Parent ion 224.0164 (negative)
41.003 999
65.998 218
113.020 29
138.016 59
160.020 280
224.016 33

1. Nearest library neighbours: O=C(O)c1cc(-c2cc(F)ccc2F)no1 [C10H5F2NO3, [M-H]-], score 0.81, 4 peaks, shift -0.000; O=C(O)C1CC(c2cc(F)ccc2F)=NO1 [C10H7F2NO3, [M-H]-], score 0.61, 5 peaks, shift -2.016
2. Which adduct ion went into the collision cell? [M-H]-
3. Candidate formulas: C10H5F2NO3 (-0.3 ppm), C7H10Cl2FN3 (+0.4 ppm), C6H4FN7S (+1.7 ppm), C5H6ClF2N5O (+3.5 ppm), C7H12ClNO3S (+4.6 ppm); 8 CHNOPSFCl formulas within 5 ppm
4. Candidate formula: C10H5F2NO3
5. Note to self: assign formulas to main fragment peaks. 160.020 C9H3FNO-, 65.998 C3NO-
6. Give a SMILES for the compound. O=C(O)c1cc(-c2c(F)cccc2F)no1
7. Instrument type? Orbitrap ID-X
8. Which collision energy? 20% (normalized)
